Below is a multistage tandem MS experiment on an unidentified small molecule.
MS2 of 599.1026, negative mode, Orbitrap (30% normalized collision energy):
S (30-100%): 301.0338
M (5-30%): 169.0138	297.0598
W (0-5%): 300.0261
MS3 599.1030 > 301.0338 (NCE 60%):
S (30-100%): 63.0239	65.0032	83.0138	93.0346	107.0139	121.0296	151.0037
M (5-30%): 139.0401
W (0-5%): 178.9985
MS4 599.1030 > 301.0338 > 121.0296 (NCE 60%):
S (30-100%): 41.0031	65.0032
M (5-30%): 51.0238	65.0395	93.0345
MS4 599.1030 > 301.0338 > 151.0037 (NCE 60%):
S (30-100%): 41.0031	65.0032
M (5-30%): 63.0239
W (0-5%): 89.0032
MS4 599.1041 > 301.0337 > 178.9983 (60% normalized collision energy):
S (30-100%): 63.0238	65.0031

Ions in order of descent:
C28H23O15- -(C13H14O8)-> C15H9O7- -(C8H4O5)-> C7H5O2-
C28H23O15- -(C13H14O8)-> C15H9O7- -(C8H6O3)-> C7H3O4-
C28H23O15- -(C13H14O8)-> C15H9O7- -(C7H6O2)-> C8H3O5-
{"adduct": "[M-H]-", "formula": "C28H24O15", "class": "Flavonoid glycosides", "smiles": "CC1OC(Oc2c(-c3ccc(O)c(O)c3)oc3cc(O)cc(O)c3c2=O)C(O)C(OC(=O)c2cc(O)c(O)c(O)c2)C1O", "name": "3''-Galloylquercitrin"}
